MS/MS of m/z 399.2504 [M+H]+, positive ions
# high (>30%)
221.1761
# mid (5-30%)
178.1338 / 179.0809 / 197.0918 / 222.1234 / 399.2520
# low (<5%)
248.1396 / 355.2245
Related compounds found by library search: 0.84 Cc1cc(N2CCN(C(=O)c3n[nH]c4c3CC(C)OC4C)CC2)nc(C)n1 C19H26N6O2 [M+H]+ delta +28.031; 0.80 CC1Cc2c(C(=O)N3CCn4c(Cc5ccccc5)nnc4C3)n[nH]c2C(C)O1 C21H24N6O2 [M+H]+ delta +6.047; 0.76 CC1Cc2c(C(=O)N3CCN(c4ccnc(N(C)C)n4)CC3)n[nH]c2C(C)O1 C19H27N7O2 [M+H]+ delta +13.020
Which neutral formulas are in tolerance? C21H30N6O2 (+0.2 ppm), C19H39ClO6 (-1.0 ppm), C19H40FO3PS (+2.9 ppm), C20H34F4O3 (-3.2 ppm); 26 CHNOPSFCl formulas within 5 ppm
Molecular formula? C21H30N6O2
What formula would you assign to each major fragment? 355.2245 C19H27N6O+, 248.1396 C13H18N3O2+, 222.1234 C11H16N3O2+, 221.1761 C12H21N4+, 179.0809 C9H11N2O2+, 178.1338 C10H16N3+
Annotated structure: n1c(N2CCN(C(=O)c3n[nH]c4c3CC(C)OC4C)CC2)cc(C)nc1C(C)C
Which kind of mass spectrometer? Orbitrap ID-X
Collision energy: NCE 45
